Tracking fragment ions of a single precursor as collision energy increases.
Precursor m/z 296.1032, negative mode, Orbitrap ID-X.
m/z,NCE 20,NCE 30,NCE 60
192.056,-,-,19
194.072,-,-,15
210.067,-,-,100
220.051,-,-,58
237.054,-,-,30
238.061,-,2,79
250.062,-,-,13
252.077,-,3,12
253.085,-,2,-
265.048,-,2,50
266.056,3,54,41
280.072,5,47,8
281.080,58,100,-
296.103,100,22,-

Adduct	[M-H]-
Fragments	281.080 C15H11N3O3-, 280.072 C15H10N3O3-, 266.056 C14H8N3O3-, 265.048 C14H7N3O3-, 252.077 C14H10N3O2-, 250.062 C14H8N3O2-, 238.061 C13H8N3O2-, 220.051 C13H6N3O-
Formula	C16H15N3O3
Class	Organoheterocyclic compounds > Diazanaphthalenes > Benzodiazines
Smiles	COc1cc2ncnc(Nc3cccc(O)c3)c2cc1OC
Name	whi-p180
